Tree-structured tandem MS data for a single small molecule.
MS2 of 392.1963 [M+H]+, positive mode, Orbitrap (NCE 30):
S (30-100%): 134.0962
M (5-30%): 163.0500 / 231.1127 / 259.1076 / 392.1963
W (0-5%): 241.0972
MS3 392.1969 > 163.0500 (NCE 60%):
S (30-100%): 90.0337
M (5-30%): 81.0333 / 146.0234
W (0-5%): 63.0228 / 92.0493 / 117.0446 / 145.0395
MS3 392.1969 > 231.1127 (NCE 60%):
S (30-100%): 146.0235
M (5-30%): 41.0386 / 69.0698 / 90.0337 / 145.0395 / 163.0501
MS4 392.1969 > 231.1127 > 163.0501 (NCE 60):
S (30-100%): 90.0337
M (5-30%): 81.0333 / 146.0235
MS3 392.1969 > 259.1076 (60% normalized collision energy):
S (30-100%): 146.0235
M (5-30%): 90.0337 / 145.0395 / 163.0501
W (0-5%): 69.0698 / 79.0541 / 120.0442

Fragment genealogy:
C23H26N3O3+ -(C15H19NO)-> C8H7N2O2+
C23H26N3O3+ -(C10H11NO)-> C13H15N2O2+ -(C5H8)-> C8H7N2O2+
C23H26N3O3+ -(C9H11N)-> C14H15N2O3+
formula: C23H25N3O3
smiles: O=C(CCCCCn1c(=O)[nH]c2ccccc2c1=O)N1CCc2ccccc2C1
